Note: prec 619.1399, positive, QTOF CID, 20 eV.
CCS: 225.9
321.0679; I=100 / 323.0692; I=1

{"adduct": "[2M+Na]+", "formula": "C16H14N2O2S"}
